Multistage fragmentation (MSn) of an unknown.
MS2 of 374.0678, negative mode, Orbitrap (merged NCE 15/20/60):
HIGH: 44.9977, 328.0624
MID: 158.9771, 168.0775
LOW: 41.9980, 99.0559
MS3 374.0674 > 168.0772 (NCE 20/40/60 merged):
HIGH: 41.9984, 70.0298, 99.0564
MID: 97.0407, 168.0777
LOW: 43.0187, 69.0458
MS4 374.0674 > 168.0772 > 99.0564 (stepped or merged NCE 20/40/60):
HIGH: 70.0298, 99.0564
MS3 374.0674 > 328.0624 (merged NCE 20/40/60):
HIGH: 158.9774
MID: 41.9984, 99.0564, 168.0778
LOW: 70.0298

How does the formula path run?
C15H18Cl2N3O4- -(C8H8Cl2O2)-> C7H10N3O2- -(C3H3NO)-> C4H7N2O-
C15H18Cl2N3O4- -(CH2O2)-> C14H16Cl2N3O2-
Q: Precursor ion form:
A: [M+HCOO]-
Q: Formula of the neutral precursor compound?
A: C14H17Cl2N3O2
Q: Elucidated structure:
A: CC(Cc1ccc(Cl)cc1Cl)NC(=O)N1CCNC(=O)C1
Q: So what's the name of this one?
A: N-[1-(2,4-dichlorophenyl)propan-2-yl]-3-oxopiperazine-1-carboxamide
